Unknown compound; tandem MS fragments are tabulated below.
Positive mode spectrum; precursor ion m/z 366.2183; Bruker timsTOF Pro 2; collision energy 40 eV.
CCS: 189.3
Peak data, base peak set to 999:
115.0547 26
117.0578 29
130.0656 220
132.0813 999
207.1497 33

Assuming [M+H]+, subtracting the adduct gives 366.2183 - 1.0073 = 365.2110 Da for the neutral.
Mass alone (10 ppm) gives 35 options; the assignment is C22H27N3O2, error +1.9 ppm, RDBE 11.
Annotated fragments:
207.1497 C12H19N2O+, loss of C10H9NO
132.0813 C9H10N+, loss of C13H18N2O2
130.0656 C9H8N+, loss of C13H20N2O2
Proposed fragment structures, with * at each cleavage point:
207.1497 *Nc1ccc(C)c(NC(=O)C(C)(C)C)c1
132.0813 *C1Cc2ccccc2CN1
130.0656 *C1Cc2ccccc2CN1
Candidate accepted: N1Cc2ccccc2CC1C(=O)Nc1ccc(C)c(NC(=O)C(C)(C)C)c1, C22H27N3O2.
